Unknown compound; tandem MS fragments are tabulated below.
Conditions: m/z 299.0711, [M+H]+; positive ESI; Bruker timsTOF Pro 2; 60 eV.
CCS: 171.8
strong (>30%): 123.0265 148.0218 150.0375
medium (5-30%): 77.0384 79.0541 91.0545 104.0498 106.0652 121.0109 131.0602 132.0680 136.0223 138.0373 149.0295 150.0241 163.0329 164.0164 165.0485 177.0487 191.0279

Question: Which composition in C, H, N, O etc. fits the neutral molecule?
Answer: C13H10N6OS
Question: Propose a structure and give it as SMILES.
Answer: Cc1ccc2nc(NC(=O)Cn3cnc(C#N)n3)sc2c1
